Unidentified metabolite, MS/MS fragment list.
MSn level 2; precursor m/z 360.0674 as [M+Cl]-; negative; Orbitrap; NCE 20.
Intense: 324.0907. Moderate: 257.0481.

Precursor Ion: C18H16Cl2N3O-
Formula: C18H16ClN3O
Rdbe: 12
Smiles: O=C(Nc1ccc(Cl)nc1)C(Cc1ccccc1)n1cccc1
